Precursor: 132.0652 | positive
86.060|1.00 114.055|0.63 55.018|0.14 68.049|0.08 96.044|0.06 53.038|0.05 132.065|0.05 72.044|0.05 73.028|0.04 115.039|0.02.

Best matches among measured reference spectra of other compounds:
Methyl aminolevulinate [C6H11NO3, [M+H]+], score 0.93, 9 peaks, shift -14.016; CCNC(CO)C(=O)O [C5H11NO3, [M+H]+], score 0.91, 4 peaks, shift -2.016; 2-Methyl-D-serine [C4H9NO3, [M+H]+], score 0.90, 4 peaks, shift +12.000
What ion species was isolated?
[M+H]+
Monoisotopic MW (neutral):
131.0582
Determine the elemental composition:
C5H9NO3
List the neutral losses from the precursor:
H2O (water) to 114.055, H4O2 (two waters) to 96.044, CH2O2 (formic acid (or H2O + CO)) to 86.060, C2H4O2 (acetic acid) to 72.044
How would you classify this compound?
Amino acids, peptides, and analogues
Substructure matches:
carboxylic acid; ketone; primary amine
Structure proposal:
NCC(=O)CCC(=O)O
Library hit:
5-Aminolevulinic acid
Anyone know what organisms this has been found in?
Phaseolus vulgaris, Homo sapiens and others
Instrument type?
Orbitrap ID-X
Energy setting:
20% (normalized)
